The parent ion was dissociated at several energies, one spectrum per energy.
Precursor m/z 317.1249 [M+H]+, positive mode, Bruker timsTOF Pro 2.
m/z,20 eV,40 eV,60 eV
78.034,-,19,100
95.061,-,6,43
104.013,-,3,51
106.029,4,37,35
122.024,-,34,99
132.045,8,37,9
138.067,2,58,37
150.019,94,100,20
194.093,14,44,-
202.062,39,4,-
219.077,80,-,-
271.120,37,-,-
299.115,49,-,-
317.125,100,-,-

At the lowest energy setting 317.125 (C15H17N4O4+) is the base peak; at the highest, 78.034 (C5H4N+) is.
Formula: C15H16N4O4
Smiles: CCc1nc(C2CCCN2C(=O)c2ccc(C(=O)O)nc2)no1
